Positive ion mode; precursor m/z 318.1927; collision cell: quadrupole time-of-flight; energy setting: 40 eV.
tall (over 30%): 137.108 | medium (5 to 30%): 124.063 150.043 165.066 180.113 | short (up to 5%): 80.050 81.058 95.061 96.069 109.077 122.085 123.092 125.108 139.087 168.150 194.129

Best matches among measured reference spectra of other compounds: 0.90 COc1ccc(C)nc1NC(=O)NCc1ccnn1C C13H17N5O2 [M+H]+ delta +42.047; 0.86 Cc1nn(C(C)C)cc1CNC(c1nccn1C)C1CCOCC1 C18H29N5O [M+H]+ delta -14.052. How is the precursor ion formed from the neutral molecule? [M+H]+. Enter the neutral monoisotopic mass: 317.1852. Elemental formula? C16H23N5O2. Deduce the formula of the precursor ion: C16H24N5O2+. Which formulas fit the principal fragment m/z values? 180.113 C9H14N3O+; 165.066 C8H9N2O2+; 137.108 C8H13N2+. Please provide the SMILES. COc1ncc(C)cc1NC(=O)NCCc1c(C)nn(C)c1C.
